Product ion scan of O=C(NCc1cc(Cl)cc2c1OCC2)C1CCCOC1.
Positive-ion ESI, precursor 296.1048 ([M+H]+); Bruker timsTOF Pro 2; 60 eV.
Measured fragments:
103.0544,999 139.0315,692 77.0388,663 104.0620,434 167.0261,231 132.0570,115 102.0469,93
CCS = 167.4
